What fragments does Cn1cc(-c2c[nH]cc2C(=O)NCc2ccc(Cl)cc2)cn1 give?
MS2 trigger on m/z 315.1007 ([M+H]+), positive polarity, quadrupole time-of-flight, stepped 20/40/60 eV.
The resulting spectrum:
315.102 45
298.075 4
174.067 100
159.044 13
148.088 10
146.072 4
133.041 11
125.016 89
119.061 6
106.030 2
105.045 3
99.000 5
89.040 9
